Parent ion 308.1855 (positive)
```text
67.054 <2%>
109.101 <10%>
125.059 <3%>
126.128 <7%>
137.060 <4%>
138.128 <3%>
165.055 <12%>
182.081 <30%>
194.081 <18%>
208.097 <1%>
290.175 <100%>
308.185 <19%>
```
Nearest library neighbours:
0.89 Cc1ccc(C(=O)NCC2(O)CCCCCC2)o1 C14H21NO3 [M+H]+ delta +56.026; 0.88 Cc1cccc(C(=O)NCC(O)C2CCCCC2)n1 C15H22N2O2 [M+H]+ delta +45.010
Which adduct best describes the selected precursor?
[M+H]+
Candidate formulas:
C17H25NO4 (-0.4 ppm), C10H25N7O2S (-2.7 ppm), C18H21N5 (-4.8 ppm); 10 CHNOPSFCl formulas within 5 ppm
Empirical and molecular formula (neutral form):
C17H25NO4
Interpreted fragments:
290.175 C17H24NO3+; 194.081 C10H12NO3+; 182.081 C9H12NO3+
Ring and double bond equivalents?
6
Output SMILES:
COc1cccc(OCC(=O)NCC(O)C2CCCCC2)c1
MS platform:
Orbitrap ID-X
Which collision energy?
15% (normalized)
